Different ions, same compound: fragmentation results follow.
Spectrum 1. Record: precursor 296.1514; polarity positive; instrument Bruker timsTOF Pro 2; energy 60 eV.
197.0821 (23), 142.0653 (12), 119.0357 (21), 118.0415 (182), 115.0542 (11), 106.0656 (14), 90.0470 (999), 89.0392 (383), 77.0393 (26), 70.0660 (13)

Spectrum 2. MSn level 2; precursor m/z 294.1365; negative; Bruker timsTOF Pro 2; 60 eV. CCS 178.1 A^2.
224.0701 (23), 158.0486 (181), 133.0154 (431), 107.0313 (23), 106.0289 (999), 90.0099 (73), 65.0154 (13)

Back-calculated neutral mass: 295.1441 from 296.1514 as [M+H]+, 295.1438 from 294.1365 as [M-H]-.
1. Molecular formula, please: C16H17N5O
2. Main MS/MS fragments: from the [M+H]+ precursor, 90.0470 C7H6+, 89.0392 C7H5+
3. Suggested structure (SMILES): n1(C(=O)c2ccc(CN3CCCC3)cc2)ncc(C#N)c1N
